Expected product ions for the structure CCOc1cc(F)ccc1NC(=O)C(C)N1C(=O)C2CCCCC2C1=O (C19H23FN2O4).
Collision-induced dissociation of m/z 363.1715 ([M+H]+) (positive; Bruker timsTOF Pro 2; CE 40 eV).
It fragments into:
strong (>30%): 180.103
medium (5-30%): 109.102 70.029 [C3H4NO+] 81.070 [C6H9+] 109.065 [C7H9O+] 152.108
weak (<5%): 124.112 [C8H14N+]
CCS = 187.2
